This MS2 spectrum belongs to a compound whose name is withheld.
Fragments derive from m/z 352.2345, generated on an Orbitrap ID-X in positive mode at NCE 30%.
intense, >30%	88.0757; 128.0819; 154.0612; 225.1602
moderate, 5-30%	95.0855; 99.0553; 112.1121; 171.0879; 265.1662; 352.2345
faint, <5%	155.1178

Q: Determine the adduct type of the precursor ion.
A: [M+H]+
Q: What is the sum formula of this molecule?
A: C17H29N5O3
Q: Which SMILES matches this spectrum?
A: Cc1noc(CCNC(=O)NCC2(N3CCOCC3)CCCCC2)n1
